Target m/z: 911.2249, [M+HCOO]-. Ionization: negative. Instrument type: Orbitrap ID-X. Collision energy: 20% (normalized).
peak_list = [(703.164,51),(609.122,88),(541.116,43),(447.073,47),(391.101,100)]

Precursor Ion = C43H43O22-
Formula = C42H42O20
Rdbe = 22
Smiles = O=C1Oc2cc(O)cc(OC3OC(CO)C(O)C(O)C3O)c2C(c2ccc(O)cc2)C1C1C(=O)Oc2cc(O)cc(OC3OC(CO)C(O)C(O)C3O)c2C1c1ccc(O)cc1
